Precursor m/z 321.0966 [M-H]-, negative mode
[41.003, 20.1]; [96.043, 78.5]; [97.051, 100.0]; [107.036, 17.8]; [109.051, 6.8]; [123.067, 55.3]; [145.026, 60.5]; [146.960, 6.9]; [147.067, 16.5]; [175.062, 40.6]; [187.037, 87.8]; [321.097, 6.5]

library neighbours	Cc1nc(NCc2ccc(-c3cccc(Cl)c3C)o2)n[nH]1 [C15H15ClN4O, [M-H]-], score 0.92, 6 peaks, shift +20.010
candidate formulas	C11H18F4O6 (-0.2 ppm), C8H21F2N4O3PS (-0.4 ppm), C15H13F3N4O (-0.8 ppm), C20H18O2S (+3.5 ppm), C10H11FN10O2 (-3.6 ppm); 33 CHNOPSFCl formulas within 5 ppm
formula	C15H13F3N4O
fragments	175.062 C8H7N4O-, 147.067 C7H7N4-, 145.026 C7H4F3-, 109.051 C4H5N4-, 97.051 C3H5N4-, 96.043 C3H4N4-
smiles	Cc1nc(NCc2ccc(-c3cccc(C(F)(F)F)c3)o2)n[nH]1
instrument	Orbitrap ID-X
collision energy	NCE 45
